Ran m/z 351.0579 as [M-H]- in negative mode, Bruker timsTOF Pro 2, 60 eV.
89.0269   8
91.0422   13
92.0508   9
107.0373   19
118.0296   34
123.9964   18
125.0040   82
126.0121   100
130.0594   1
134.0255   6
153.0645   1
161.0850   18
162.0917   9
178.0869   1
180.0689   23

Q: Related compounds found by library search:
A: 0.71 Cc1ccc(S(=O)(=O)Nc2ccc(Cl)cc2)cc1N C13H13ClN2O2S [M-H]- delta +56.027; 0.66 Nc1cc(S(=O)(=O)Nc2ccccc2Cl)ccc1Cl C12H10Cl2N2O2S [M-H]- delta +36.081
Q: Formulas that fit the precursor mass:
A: C8H19Cl2FN6O2S (+0.1 ppm), C16H17ClN2O3S (+1.0 ppm), C14H10F6N2O2 (+1.5 ppm), C15H14F2N4S2 (+6.8 ppm), C11H21Cl2F2N2O2P (-9.7 ppm); 139 CHNOPSFCl formulas within 10 ppm
Q: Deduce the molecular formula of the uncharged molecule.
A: C16H17ClN2O3S
Q: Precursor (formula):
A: C16H16ClN2O3S-
Q: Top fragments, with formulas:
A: 126.0121 C6H5ClN-; 123.9964 C6H3ClN-; 118.0296 C7H4NO-
Q: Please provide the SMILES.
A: CCCC(=O)Nc1ccc(S(=O)(=O)Nc2ccc(Cl)cc2)cc1
